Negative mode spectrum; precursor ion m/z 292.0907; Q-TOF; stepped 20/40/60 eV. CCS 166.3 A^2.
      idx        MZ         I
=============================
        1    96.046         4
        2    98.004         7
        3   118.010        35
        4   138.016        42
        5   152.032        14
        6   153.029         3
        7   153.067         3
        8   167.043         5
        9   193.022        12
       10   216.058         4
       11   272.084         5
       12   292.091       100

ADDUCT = [M-H]-
NEUTRAL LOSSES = FH (hydrogen fluoride) to 272.084
FORMULA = C14H13F2N3O2
SMILES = N#Cc1c(F)cc(CNC(=O)C2CCCC(=O)N2)cc1F
